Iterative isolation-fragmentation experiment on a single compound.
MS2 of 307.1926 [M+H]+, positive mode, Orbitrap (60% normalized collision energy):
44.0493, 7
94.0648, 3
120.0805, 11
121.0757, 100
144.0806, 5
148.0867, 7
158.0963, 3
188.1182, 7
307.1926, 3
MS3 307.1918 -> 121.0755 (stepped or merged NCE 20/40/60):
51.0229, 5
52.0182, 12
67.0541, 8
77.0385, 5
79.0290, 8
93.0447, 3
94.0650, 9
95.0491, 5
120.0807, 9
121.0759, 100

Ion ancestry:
C19H23N4+ -(C12H14N2)-> C7H9N2+
- Write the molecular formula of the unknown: C19H22N4
- Any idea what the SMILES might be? c1ccc(N2CC3CN(c4cc(C5CC5)ncn4)CC3C2)cc1
- Name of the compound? 4-cyclopropyl-6-{5-phenyl-octahydropyrrolo[3,4-c]pyrrol-2-yl}pyrimidine
